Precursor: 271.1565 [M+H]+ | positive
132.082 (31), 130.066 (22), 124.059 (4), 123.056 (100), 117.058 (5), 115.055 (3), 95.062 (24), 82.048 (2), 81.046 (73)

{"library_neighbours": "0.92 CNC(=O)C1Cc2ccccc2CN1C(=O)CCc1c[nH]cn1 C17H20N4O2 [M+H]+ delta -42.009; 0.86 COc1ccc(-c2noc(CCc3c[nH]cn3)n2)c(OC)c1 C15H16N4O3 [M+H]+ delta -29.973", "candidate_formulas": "C7H20ClFN8 (+3.2 ppm), C15H18N4O (+4.3 ppm), C15H26S2 (+6.0 ppm), C10H24FN2O3P (-6.0 ppm), C10H18F4N4 (+9.1 ppm); 14 CHNOPSFCl formulas within 10 ppm", "formula": "C15H18N4O", "groups": "amide, primary amine, benzene ring, imidazole", "smiles": "NC1CN(C(=O)CCc2ncc[nH]2)Cc2ccccc21", "instrument": "Bruker timsTOF Pro 2", "collision_energy": "40 eV"}
